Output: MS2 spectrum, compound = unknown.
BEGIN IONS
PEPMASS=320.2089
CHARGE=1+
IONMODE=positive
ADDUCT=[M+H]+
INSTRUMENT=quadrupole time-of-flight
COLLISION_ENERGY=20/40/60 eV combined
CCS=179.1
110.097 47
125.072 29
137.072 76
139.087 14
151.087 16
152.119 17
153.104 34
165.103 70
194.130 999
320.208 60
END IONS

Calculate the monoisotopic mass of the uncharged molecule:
319.2008
Which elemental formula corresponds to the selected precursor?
C16H26N5O2+
List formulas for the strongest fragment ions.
194.130 C10H16N3O+; 165.103 C9H13N2O+; 153.104 C8H13N2O+; 137.072 C7H9N2O+; 110.097 C7H12N+
Annotation, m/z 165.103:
C9H13N2O+
To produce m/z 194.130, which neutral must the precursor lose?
C6H10N2O
Q: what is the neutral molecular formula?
C16H25N5O2
Rings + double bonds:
7
What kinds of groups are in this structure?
tertiary amine; piperidine
Annotated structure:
Cc1nnc(C2CCCN(Cc3nc(CC(C)C)no3)C2C)o1
